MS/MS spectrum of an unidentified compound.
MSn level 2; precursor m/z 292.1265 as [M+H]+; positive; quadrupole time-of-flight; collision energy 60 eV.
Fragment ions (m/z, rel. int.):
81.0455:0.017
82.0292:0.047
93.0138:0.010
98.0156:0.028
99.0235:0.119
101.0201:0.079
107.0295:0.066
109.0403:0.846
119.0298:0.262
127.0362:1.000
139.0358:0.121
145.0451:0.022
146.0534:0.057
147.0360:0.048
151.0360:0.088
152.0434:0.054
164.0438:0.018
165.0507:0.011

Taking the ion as [M+H]+, the neutral mass is 292.1265 - 1.0073 = 291.1192 Da.
Tolerance 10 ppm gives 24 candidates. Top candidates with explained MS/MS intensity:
C10H13N9O2 0.0 ppm, 84%
C12H16F3N3O2 -0.8 ppm, 81%
C15H15F2N3O +3.1 ppm, 100%
C12H19F2N3OS -8.5 ppm, 81%
The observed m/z 107.0295 matches C7H4F+, which is contained in C15H15F2N3O and absent from C10H13N9O2.
Result: C15H15F2N3O explains the most MS/MS signal at +3.1 ppm, RDBE 9.
Given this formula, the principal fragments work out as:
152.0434 C9H6F2+, loss of C6H10N3O
151.0360 C9H5F2+, loss of C6H11N3O
139.0358 C8H5F2+, loss of C7H11N3O
127.0362 C7H5F2+, loss of C8H11N3O
109.0403 C5H5N2O+, loss of C10H11F2N
107.0295 C7H4F+, loss of C8H12FN3O
Hence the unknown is Cn1cc(C(=O)NCC2(c3ccc(F)cc3F)CC2)cn1, corresponding to C15H15F2N3O.
